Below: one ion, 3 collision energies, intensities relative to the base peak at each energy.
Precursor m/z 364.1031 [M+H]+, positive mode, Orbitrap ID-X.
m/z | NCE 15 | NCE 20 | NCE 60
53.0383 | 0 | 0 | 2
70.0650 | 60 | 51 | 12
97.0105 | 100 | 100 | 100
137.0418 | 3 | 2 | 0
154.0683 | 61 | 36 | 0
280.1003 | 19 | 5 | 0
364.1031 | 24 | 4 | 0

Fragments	280.1003 C14H18NO3S+; 154.0683 C8H12NS+; 97.0105 C5H5S+; 70.0650 C4H8N+
Formula	C18H21NO3S2
Smiles	C1CC1N(Cc1ccsc1)C(=O)CCc1ccc(S(C)(=O)=O)cc1
